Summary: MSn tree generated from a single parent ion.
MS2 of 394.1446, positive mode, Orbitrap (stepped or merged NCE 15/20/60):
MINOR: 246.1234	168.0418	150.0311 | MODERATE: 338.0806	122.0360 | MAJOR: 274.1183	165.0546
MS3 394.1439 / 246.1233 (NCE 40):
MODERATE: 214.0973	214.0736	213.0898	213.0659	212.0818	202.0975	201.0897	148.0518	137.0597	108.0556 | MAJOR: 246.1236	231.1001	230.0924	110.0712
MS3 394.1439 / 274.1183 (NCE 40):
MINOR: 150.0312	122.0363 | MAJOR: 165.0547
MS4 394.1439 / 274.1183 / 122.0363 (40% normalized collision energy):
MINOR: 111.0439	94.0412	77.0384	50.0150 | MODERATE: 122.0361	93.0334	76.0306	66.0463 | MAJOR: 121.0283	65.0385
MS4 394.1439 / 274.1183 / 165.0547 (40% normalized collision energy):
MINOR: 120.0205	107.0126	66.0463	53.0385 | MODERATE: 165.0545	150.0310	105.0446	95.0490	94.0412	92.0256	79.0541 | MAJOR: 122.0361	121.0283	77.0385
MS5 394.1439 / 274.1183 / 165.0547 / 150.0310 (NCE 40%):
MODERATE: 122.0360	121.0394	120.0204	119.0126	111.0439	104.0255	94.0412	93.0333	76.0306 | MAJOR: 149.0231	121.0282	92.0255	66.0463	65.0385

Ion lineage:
C18H24N3O5S+, minus C5H8O3S gives C13H16N3O2+
C18H24N3O5S+, minus C4H8O2S gives C14H16N3O3+, minus C7H10N3O gives C7H6O2+
C18H24N3O5S+, minus C4H8O2S gives C14H16N3O3+, minus C5H7N3 gives C9H9O3+, minus CH3 gives C8H6O3+
adduct	[M+H]+
formula	C18H23N3O5S
smiles	COc1cccc(C(=O)Nc2c3c(nn2C(C)(C)C)CS(=O)(=O)C3)c1OC
